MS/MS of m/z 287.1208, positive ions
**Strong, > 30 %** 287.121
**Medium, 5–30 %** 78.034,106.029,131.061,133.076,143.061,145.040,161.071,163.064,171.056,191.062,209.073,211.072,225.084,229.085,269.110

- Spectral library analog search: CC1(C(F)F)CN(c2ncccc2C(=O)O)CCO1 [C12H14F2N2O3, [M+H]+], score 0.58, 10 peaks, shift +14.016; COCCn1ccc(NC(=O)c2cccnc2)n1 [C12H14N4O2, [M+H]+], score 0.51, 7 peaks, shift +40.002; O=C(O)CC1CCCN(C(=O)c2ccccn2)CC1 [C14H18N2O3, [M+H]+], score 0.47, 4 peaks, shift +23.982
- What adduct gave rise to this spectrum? [M+H]+
- Candidate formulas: C13H16F2N2O3 (+2.2 ppm), C10H23ClN2O3S (+6.1 ppm), C7H19ClN6O4 (-7.4 ppm), C21H15F (-7.9 ppm), C8H19FN4O4S (+8.5 ppm); 30 CHNOPSFCl formulas within 10 ppm
- Formula: C13H16F2N2O3
- Functional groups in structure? carboxylic acid, pyridine, morpholine
- Enter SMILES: CC1CN(c2ncccc2C(=O)O)CC(C)(C(F)F)O1
- Instrument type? Bruker timsTOF Pro 2
- Collision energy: 20/40/60 eV combined
- Collision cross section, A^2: 158.9
